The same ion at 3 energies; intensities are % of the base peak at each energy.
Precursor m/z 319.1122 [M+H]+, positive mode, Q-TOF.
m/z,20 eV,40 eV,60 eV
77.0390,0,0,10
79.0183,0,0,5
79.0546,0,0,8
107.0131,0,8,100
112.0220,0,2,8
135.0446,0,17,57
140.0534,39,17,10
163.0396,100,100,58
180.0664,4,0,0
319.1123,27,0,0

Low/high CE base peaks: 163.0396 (C9H7O3+) / 107.0131 (C6H3O2+).
1. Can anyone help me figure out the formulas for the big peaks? 163.0396 C9H7O3+, 140.0534 C7H10NS+, 135.0446 C8H7O2+, 107.0131 C6H3O2+
2. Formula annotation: C16H18N2O3S
3. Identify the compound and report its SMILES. CCC(NC(=O)c1ccc2c(c1)OCCO2)c1nc(C)cs1
4. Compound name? N-[1-(4-methyl-1,3-thiazol-2-yl)propyl]-2,3-dihydro-1,4-benzodioxine-6-carboxamide
